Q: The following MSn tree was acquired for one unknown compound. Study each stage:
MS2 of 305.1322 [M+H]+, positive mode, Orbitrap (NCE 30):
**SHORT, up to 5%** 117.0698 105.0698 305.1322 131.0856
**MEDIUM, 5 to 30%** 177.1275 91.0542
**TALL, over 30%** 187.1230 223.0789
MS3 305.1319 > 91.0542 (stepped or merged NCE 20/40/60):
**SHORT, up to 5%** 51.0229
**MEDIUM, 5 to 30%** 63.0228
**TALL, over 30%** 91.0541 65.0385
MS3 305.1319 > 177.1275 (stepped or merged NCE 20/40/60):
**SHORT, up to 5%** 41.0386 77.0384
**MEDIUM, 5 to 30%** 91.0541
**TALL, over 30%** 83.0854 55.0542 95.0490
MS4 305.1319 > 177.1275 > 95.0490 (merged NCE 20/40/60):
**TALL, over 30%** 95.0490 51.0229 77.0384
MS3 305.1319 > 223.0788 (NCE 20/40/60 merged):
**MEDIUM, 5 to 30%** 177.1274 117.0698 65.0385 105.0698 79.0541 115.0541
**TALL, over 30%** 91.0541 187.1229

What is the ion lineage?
C16H21N2O2S+ -(C9H14N2O2S)-> C7H7+
C16H21N2O2S+ -(C4H6N2)-> C12H15O2S+
Formula	C16H20N2O2S
Smiles	Cc1ccn(S(=O)(=O)c2ccc(C3CCCCC3)cc2)n1
